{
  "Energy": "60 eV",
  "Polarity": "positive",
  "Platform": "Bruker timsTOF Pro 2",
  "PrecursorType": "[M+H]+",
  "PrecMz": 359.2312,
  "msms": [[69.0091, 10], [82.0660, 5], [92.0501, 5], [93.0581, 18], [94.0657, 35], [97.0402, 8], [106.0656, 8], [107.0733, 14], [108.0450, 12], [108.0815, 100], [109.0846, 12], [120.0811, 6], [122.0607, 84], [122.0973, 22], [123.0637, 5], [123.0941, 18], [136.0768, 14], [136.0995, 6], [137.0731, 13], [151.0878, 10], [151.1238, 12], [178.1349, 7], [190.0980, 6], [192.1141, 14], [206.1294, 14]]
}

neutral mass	358.2230
formula	C17H26N8O
smiles	CCc1noc(C23CCN(C)CC2CN(Cc2nnnn2C2CC2)C3)n1
